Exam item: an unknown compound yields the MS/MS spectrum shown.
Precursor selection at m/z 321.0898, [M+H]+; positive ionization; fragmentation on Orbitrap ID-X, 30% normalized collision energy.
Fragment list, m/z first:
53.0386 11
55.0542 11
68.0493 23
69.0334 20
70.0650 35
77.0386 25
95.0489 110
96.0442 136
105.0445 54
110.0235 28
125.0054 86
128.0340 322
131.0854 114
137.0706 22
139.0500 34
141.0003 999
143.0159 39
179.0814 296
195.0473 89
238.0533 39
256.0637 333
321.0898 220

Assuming [M+H]+, subtracting the adduct gives 321.0898 - 1.0073 = 320.0825 Da for the neutral.
Mass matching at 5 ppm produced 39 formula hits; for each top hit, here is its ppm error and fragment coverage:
C10H17ClN6O2S +0.9 ppm, 77%
C9H17N6O3PS +1.5 ppm, 88%
C15H16N2O4S -1.7 ppm, 100%
Best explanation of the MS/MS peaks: C15H16N2O4S (-1.7 ppm, RDBE 9).
Here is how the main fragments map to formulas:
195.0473 C10H11O2S+, loss of C5H6N2O2
179.0814 C9H11N2O2+, loss of C6H6O2S
141.0003 C6H5O2S+, loss of C9H12N2O2
125.0054 C6H5OS+, loss of C9H12N2O3
96.0442 C5H6NO+, loss of C10H11NO3S
Formula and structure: C15H16N2O4S; c1cccc(S(=O)(=O)C2CCN(C(=O)c3cc(C)on3)C2)c1
